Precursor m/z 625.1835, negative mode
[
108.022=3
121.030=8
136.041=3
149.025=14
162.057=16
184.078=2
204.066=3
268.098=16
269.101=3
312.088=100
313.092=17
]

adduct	[2M-H]-
neutral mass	313.0950
formula	C17H15NO5
rdbe	11
smiles	CC1Oc2ccccc2OC1C(=O)Nc1cccc(C(=O)O)c1
instrument	Bruker timsTOF Pro 2
collision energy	40 eV
ccs	248.0
